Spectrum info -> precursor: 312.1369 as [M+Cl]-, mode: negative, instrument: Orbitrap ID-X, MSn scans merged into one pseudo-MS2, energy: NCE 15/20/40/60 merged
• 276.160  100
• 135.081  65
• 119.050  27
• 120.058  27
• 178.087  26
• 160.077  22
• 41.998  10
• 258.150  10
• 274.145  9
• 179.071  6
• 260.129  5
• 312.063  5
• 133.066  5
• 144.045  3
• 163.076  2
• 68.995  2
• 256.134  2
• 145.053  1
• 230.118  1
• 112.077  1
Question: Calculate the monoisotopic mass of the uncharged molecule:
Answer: 277.1678
Question: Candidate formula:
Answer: C16H23NO3
Question: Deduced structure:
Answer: C1CCC(O)C(NC(=O)c2ccc(C(C)C)cc2O)C1
